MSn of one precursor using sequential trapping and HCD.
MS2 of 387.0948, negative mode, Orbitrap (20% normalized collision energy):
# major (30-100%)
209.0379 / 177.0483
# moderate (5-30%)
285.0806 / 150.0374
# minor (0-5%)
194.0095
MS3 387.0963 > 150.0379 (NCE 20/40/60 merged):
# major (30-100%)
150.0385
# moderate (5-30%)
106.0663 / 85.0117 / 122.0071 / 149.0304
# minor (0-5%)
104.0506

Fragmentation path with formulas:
C18H19N4O2S2- -(C10H11N3O2S)-> C8H8NS-
{"adduct": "[M-H]-", "formula": "C18H20N4O2S2", "smiles": "CCC(Sc1nc(=O)cc(C)[nH]1)C(=O)Nc1sc2c(c1C#N)CCCC2"}
